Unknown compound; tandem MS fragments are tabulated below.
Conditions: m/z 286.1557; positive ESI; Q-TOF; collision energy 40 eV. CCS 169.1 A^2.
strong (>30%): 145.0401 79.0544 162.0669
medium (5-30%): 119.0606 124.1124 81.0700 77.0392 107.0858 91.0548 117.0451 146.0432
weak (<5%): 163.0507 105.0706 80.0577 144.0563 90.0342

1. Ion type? [M+H]+
2. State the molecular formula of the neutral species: C16H19N3O2
3. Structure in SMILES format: O=C(NC1C2CCC(C2)C1CO)c1nc2ccccc2[nH]1
